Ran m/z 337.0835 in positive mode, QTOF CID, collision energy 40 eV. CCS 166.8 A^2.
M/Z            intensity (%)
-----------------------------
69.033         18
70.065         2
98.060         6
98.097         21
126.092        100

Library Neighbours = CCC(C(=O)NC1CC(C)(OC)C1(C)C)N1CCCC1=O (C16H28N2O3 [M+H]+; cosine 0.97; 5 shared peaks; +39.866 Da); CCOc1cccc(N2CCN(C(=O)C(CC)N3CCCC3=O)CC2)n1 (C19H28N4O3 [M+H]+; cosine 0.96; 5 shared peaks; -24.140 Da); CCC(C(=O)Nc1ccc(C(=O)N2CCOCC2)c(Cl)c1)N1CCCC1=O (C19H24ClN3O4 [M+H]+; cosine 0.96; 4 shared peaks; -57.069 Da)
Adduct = [M+H]+
Formula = C13H15F3N2O3S
Fragments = 126.092 C7H12NO+, 98.097 C6H12N+, 69.033 C4H5O+
Groups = lactam; sulfonamide; benzene ring; aryl fluoride
Smiles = CC(CN1CCCC1=O)NS(=O)(=O)c1cc(F)c(F)cc1F
